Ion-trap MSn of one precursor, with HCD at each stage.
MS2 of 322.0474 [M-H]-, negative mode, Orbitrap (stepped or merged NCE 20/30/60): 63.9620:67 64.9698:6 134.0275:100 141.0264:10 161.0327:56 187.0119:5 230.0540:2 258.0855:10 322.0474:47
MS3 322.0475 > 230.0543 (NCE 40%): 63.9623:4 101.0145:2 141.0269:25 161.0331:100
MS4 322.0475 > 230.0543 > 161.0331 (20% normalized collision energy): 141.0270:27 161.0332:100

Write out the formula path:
C11H11F3N3O3S- -(C2H4O2S)-> C9H7F3N3O- -(C3H3NO)-> C6H4F3N2-
- Based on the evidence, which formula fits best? C11H12F3N3O3S
- So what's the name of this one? 1,1-dioxo-N-[6-(trifluoromethyl)pyridin-3-yl]-1lambda6-thiomorpholine-4-carboxamide
- Candidate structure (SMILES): O=C(Nc1ccc(C(F)(F)F)nc1)N1CCS(=O)(=O)CC1
